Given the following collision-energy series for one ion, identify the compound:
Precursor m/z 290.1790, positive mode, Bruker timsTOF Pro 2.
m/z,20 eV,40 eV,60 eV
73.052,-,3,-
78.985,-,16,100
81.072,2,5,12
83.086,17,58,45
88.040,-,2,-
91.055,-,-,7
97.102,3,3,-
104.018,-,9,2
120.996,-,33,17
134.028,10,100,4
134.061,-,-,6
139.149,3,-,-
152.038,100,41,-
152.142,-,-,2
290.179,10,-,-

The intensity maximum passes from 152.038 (C4H10NO3S+) at low energy to 78.985 (CH3O2S+) at high energy.
Question: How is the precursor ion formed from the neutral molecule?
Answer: [M+H]+
Question: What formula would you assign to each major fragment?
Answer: 152.038 C4H10NO3S+, 134.028 C4H8NO2S+, 120.996 C3H5O3S+, 83.086 C6H11+, 81.072 C6H9+, 78.985 CH3O2S+
Question: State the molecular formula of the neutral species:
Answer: C14H27NO3S
Question: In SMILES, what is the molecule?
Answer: CN(C(=O)CS(C)(=O)=O)C1CCC(C(C)(C)C)CC1
